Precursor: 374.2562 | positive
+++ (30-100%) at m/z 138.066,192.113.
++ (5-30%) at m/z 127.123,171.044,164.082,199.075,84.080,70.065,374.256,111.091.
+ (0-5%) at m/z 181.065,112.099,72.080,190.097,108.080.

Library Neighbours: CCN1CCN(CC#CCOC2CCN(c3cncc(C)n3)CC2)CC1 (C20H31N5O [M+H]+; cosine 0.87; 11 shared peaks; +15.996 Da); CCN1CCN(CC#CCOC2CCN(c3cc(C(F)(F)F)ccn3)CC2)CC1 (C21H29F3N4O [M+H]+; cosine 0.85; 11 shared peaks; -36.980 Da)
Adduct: [M+H]+
Formula: C20H31N5O2
Groups: tertiary amine, piperidine, piperazine, alkyne
Smiles: C1CC(OCC#CCN2CCN(CC)CC2)CCN1c1nccn(C)c1=O
Instrument: Orbitrap ID-X
Collision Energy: NCE 45%
